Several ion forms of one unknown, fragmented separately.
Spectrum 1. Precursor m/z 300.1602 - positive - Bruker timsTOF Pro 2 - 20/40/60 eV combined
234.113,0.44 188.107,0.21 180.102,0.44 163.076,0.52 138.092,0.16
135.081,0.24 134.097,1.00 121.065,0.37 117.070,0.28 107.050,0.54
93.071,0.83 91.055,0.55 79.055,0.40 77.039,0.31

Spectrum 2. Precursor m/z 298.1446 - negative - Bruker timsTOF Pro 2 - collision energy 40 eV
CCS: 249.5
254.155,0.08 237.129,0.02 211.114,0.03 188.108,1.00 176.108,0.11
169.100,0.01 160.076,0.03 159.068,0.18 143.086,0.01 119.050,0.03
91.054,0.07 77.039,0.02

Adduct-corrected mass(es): 299.1529 from 300.1602 as [M+H]+, 299.1519 from 298.1446 as [M-H]-.
From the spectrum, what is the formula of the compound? C18H21NO3
Assigned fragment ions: from the [M+H]+ precursor, 163.076 C10H11O2+, 134.097 C9H12N+, 107.050 C7H7O+, 93.071 C7H9+, 91.055 C7H7+
Structure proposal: CCC(NC(=O)C1CC2C=CC1C2)(C(=O)O)c1ccccc1
